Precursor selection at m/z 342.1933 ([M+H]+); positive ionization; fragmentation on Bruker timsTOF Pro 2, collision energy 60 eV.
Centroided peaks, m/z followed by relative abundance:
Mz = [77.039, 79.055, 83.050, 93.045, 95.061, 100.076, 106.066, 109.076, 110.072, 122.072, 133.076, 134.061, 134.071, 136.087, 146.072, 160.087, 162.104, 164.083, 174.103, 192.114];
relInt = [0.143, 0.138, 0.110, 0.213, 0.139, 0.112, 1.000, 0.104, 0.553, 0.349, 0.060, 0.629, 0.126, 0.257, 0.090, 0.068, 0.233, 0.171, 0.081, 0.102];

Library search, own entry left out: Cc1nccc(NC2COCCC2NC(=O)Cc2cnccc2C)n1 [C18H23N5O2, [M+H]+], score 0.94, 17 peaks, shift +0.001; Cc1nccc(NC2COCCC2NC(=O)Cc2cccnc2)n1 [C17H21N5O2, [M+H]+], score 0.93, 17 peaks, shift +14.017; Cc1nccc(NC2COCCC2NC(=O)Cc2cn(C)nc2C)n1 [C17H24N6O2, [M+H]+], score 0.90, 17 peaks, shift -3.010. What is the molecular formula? C18H23N5O2. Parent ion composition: C18H24N5O2+. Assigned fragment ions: 136.087 C7H10N3+, 134.061 C8H8NO+, 122.072 C6H8N3+, 110.072 C5H8N3+, 106.066 C7H8N+. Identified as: 2-(2-methylpyridin-3-yl)-N-[(3S,4S)-3-[(2-methylpyrimidin-4-yl)amino]oxan-4-yl]acetamide. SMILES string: O1CCC(NC(=O)Cc2cccnc2C)C(Nc2ccnc(C)n2)C1.
